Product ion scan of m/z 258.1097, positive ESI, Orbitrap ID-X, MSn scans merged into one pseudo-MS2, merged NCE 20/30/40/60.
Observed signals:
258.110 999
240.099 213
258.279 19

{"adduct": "[M+Na]+", "candidate_formulas": "C11H19F2NS (-0.6 ppm), C13H17NO3 (-1.5 ppm), C8H18ClN5O (+2.1 ppm), C7H18N5O2P (+2.8 ppm); 5 CHNOPSFCl formulas within 5 ppm", "formula": "C13H17NO3", "fragments": "240.099 C13H15NNaO2+", "groups": "carboxylic acid; pyridine", "smiles": "CC(C)C1CCc2[nH]c(=O)c(C(=O)O)cc2C1"}
